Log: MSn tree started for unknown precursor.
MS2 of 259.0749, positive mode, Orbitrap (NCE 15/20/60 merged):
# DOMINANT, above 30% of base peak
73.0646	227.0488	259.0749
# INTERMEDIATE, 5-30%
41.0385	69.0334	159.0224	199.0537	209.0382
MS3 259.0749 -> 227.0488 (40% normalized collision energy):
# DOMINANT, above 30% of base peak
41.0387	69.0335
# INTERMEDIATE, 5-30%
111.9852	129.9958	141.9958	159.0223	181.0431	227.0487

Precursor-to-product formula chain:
C10H15N2O4S+ -(CH4O)-> C9H11N2O3S+
Adduct	[M+H]+
Formula	C10H14N2O4S
Smiles	c1(CNC(=O)C(C)(C)OC)nc(C(=O)O)cs1
